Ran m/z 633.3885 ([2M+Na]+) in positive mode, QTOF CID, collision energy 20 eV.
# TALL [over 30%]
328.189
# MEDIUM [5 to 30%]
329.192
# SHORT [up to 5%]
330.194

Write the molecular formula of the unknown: C18H27NO3
Which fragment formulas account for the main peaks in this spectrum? 328.189 C18H27NNaO3+
